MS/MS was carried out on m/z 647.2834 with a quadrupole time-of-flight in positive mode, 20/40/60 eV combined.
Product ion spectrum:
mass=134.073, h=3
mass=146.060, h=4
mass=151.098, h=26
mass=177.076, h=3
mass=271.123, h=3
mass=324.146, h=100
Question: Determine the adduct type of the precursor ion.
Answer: [2M+H]+
Question: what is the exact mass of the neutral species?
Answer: 323.1382
Question: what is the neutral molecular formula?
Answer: C17H17N5O2
Question: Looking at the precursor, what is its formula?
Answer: C34H35N10O4+
Question: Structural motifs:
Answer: amide; lactam; nitrile; benzene ring; pyrazole
Question: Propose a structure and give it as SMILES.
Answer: Cc1cc(NC(=O)Cc2ccc3c(c2)NC(=O)C3)n(CCC#N)n1
